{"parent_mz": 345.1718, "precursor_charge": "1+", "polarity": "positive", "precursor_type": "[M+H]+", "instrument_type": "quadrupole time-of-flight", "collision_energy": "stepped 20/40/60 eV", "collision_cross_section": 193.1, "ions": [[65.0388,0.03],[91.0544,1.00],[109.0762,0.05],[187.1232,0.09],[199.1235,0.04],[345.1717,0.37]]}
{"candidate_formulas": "C21H20N4O (+2.4 ppm), C17H25FO6 (+2.9 ppm), C20H24O5 (+6.2 ppm), C14H17FN10 (+6.8 ppm); 51 CHNOPSFCl formulas within 10 ppm", "formula": "C21H20N4O", "diagnostic_ions": "91.0544 = benzyl/tropylium", "smiles": "Cc1nn(Cc2ccccc2)c(C)c1CNC(=O)c1cccc(C#N)c1", "name": "N-[(1-benzyl-3,5-dimethyl-1H-pyrazol-4-yl)methyl]-3-cyanobenzamide"}
